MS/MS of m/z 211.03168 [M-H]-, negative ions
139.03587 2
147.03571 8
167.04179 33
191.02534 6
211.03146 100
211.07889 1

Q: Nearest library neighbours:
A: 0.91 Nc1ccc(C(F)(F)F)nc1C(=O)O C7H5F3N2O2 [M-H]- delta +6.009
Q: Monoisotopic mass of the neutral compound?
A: 212.0397
Q: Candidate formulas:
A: C14H9Cl (-1.5 ppm), C5H13N2O3PS (+2.4 ppm), C9H6F2N2O2 (-3.7 ppm); 6 CHNOPSFCl formulas within 5 ppm
Q: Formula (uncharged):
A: C9H6F2N2O2
Q: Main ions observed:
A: 191.02534 C9H4FN2O2-, 167.04179 C8H5F2N2-, 147.03571 C8H4FN2-
Q: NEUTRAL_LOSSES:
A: FH (hydrogen fluoride) to 191.02534, CO2 (carbon dioxide) to 167.04179
Q: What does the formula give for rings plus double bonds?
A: 7
Q: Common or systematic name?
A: 2-(difluoromethyl)-1H-1,3-benzodiazole-5-carboxylic acid
Q: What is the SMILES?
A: O=C(O)c1ccc2nc(C(F)F)[nH]c2c1
Q: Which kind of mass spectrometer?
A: Orbitrap ID-X
Q: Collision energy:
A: 20% (normalized)
